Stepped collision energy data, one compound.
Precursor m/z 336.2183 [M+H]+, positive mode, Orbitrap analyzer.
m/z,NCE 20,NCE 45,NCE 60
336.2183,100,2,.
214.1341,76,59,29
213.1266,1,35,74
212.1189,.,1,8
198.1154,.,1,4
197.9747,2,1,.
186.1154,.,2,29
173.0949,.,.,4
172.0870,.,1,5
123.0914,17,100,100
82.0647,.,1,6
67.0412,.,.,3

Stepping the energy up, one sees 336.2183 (C20H26N5+) lose its lead to 123.0914 (C7H11N2+).
Question: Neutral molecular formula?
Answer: C20H25N5
Question: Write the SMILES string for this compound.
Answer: Cc1cc(C(C)Nc2ccc(-c3cn4c(n3)CCCC4)cc2)nn1C
